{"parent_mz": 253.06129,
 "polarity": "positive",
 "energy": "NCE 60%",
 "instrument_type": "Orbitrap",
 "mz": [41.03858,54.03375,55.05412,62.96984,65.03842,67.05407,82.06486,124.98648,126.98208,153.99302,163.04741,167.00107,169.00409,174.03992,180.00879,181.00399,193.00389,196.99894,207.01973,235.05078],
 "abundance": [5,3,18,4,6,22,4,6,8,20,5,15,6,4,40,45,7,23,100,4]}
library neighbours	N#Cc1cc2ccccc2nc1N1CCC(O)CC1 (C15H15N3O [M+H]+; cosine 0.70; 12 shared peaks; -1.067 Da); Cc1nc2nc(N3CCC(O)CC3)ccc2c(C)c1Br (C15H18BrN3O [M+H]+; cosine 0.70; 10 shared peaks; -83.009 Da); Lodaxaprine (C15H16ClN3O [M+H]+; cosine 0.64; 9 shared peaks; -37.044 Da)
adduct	[M+H]+
neutral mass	252.0544
candidate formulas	C8H13ClF4O2 (0.0 ppm), C9H11F3N2OS (-1.6 ppm), C12H10F2N2S (+2.9 ppm), C11H12ClF3O (+4.5 ppm); 13 CHNOPSFCl formulas within 5 ppm
formula	C9H11F3N2OS
fragments	207.01973 C7H6F3N2S+, 193.00389 C6H4F3N2S+, 181.00399 C5H4F3N2S+, 180.00879 C6H5F3NS+, 153.99302 C4H3F3NS+, 67.05407 C5H7+, 65.03842 C5H5+, 55.05412 C4H7+
rdbe	4
smiles	OC1CCCN(c2ncc(C(F)(F)F)s2)C1
